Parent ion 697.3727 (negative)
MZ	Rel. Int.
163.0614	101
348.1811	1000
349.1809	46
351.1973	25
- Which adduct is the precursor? [2M-H]-
- Formula: C20H23N5O
- Tentative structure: O=C(NCc1nc(C2CC2)n[nH]1)N1C2C=C(c3ccccc3)CC1CC2
- Which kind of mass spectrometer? Bruker timsTOF Pro 2
- Collision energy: 20/40/60 eV combined
- Collision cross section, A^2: 276.0
